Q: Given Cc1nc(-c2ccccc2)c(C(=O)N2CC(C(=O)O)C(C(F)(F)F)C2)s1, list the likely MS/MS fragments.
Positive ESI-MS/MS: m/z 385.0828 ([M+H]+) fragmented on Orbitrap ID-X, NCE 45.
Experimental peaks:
peakList <- data.frame(productMz = c(133.0106, 138.0525, 161.0056, 166.0475, 174.0373, 202.0322),
  ab = c(450, 67, 43, 21, 136, 1000))
